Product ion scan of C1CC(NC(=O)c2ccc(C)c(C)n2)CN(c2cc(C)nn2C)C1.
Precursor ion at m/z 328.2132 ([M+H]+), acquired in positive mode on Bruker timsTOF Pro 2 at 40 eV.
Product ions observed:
intense [>30%]: [178.135]
moderate [5-30%]: [110.072; 106.066; 124.088; 150.104; 122.072; 163.111; 109.077; 221.140; 83.061]
faint [<5%]: [136.091; 217.134; 133.077; 196.145; 112.088]
